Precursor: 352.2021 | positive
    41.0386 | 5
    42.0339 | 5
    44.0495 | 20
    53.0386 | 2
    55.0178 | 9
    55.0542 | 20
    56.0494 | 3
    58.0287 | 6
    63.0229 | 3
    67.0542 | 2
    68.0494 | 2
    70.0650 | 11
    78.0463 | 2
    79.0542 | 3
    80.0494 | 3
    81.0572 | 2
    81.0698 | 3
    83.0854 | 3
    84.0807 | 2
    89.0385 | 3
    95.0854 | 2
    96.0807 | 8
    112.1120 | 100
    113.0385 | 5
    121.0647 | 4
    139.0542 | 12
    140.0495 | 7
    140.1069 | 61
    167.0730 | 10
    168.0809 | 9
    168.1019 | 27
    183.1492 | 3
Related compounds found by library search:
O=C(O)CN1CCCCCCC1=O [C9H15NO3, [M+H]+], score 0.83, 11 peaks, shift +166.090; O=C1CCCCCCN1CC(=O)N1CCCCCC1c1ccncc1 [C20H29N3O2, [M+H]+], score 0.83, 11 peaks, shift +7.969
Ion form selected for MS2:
[M+H]+
Formulas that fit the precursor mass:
C21H25N3O2 (+0.4 ppm), C18H29ClF3N (+2.2 ppm), C16H28F3N3S (-2.2 ppm), C15H31Cl2N5 (-2.4 ppm), C11H26FN9OS (-4.8 ppm); 17 CHNOPSFCl formulas within 5 ppm
Elemental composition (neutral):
C21H25N3O2
Determine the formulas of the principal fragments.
168.1019 C9H14NO2+, 140.1069 C8H14NO+, 112.1120 C7H14N+, 55.0542 C4H7+, 44.0495 C2H6N+
Groups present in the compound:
amide, lactam, benzene ring, pyridine
Annotation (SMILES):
O=C(CN1CCCCCCC1=O)NC(c1ccccc1)c1ccccn1
Instrument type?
Orbitrap ID-X, MSn scans merged into one pseudo-MS2
Collision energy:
stepped or merged NCE 20/30/40/60
